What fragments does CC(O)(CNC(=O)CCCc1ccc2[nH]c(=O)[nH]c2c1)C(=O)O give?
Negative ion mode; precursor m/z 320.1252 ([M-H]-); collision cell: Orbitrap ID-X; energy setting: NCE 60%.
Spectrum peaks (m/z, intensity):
159.056 (100, C9H7N2O-), 72.045 (42, C3H6NO-), 146.048 (32, C8H6N2O-), 118.050 (31, C4H8NO3-), 201.066 (22, C11H9N2O2-), 70.029 (22, C3H4NO-), 147.056 (22, C8H7N2O-), 58.029 (15, C2H4NO-), 114.055 (11, C5H8NO2-), 98.024 (10, C4H4NO2-), 218.093 (10, C11H12N3O2-), 41.998 (9, CNO-), 274.119 (7, C14H16N3O3-), 173.071 (7, C10H9N2O-), 100.040 (7, C4H6NO2-), 57.034 (5, C3H5O-)
